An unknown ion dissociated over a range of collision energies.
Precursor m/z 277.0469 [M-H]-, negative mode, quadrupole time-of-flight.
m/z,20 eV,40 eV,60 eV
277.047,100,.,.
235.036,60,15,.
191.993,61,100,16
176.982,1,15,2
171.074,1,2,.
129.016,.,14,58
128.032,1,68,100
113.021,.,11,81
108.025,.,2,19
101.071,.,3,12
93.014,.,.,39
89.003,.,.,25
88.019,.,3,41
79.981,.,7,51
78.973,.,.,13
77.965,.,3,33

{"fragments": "235.036 C8H9F2N2O2S-; 191.993 C6H4F2NO2S-; 176.982 C6H3F2O2S-; 113.021 C6H3F2-; 101.071 C4H9N2O-; 93.014 C6H2F-; 79.981 H2NO2S-; 78.973 HNO2S-", "formula": "C10H12F2N2O3S", "name": "N-[2-(3,4-difluorobenzenesulfonamido)ethyl]acetamide", "smiles": "CC(=O)NCCNS(=O)(=O)c1ccc(F)c(F)c1"}
